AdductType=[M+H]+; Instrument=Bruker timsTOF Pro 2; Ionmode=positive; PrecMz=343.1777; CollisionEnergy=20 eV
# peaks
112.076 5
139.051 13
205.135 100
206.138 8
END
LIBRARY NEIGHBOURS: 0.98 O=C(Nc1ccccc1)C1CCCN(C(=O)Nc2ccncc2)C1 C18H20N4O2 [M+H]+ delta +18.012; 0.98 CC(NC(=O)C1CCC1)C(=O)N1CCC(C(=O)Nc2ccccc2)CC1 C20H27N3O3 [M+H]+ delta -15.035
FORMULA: C18H22N4O3
SMILES: N(C(=O)C1CCCN(C(=O)Nc2nc(C)c(C)o2)C1)c1ccccc1
